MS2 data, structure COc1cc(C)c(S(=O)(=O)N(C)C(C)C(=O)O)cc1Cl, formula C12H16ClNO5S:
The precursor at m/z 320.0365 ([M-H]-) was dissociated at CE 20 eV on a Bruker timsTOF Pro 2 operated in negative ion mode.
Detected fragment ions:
125.017/0.05|155.027/0.04|218.989/1.00|248.016/0.39|320.037/0.17
